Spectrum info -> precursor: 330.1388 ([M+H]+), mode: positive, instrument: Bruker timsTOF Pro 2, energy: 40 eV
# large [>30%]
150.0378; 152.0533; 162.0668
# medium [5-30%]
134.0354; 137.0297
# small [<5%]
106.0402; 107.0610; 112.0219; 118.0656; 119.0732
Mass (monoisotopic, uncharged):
329.1310
Give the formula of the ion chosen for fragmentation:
C16H20N5OS+
Fragment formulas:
162.0668 C8H8N3O+; 152.0533 C8H10NS+; 150.0378 C8H8NS+; 137.0297 C7H7NS+; 134.0354 C6H4N3O+
Give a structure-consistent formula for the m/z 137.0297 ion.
C7H7NS+
Neutral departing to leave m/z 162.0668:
C8H12N2S
Anyone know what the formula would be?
C16H19N5OS
Count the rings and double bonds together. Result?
10
Which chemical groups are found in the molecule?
urea; thiazole; pyrimidine
Enter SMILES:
Cc1csc(C(NC(=O)Nc2cnc(C3CC3)nc2)C2CC2)n1
